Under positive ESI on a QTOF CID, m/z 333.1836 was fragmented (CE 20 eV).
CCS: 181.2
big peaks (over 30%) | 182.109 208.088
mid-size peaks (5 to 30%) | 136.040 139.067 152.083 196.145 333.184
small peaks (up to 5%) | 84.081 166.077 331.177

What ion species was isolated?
[M+H]+
What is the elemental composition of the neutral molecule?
C16H21FN6O
Tentative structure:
Cc1nn(C)c(C)c1NC(=O)N1CCN(c2ncccc2F)CC1
Give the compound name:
4-(3-fluoropyridin-2-yl)-N-(1,3,5-trimethyl-1H-pyrazol-4-yl)piperazine-1-carboxamide
